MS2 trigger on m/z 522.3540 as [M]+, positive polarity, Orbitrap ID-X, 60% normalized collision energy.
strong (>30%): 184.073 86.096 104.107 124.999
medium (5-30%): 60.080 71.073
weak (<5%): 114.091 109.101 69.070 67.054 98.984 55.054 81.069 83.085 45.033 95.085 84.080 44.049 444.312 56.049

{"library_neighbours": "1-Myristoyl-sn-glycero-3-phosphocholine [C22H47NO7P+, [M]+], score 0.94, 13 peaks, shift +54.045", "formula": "C26H53NO7P+", "fragments": "184.073 C5H15NO4P+; 104.107 C5H14NO+; 86.096 C5H12N+", "class": "Glycerophospholipids", "name": "1-Oleoylglycerophosphocholine", "smiles": "CCCCCCCCC=CCCCCCCCC(=O)OCC(O)COP(=O)(O)OCC[N+](C)(C)C"}
